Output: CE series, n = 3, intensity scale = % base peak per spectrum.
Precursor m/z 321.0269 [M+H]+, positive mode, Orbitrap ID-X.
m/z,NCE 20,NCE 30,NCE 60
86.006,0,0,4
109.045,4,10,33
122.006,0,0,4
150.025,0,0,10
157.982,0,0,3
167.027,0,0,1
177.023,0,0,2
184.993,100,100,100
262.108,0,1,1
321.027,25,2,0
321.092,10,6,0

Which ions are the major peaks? 184.993 C7H6ClN2S+, 150.025 C7H6N2S+, 109.045 C7H6F+
Elemental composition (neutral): C15H10ClFN2OS
Molecular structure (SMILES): O=C(Cc1ccc(F)cc1)Nc1nc2c(Cl)cccc2s1
